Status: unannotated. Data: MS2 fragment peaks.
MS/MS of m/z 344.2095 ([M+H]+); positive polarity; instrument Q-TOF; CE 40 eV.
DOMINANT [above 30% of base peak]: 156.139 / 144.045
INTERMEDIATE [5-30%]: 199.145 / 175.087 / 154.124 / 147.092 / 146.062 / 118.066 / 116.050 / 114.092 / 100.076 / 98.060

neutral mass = 343.2008
precursor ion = C18H26N5O2+
fragments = 199.145 C10H19N2O2+, 156.139 C9H18NO+, 154.124 C9H16NO+, 147.092 C9H11N2+, 114.092 C6H12NO+, 100.076 C5H10NO+, 98.060 C5H8NO+
diagnostic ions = 100.076 = methylene-morpholinium
formula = C18H25N5O2
rdbe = 9
smiles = CC(C)CN1CCOC(CNC(=O)c2cn(-c3ccccc3)nn2)C1
